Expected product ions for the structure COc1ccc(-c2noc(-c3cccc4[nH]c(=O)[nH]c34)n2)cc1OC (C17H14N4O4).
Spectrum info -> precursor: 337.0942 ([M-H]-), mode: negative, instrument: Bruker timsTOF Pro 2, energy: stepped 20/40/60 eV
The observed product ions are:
mz_array = [119.026, 147.022, 157.027, 174.031, 200.032, 208.051, 236.047, 264.042, 279.051, 293.066, 307.047, 321.062, 322.071, 337.094]
intensity_array = [8, 5, 3, 9, 2, 2, 3, 2, 44, 7, 33, 24, 26, 100]
CCS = 264.3
